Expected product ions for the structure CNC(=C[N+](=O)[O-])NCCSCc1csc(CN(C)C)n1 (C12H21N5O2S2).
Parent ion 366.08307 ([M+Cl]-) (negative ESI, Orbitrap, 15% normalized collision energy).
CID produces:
142.06152 ... 12, 187.03659 ... 6, 330.10458 ... 100, 366.08188 ... 7
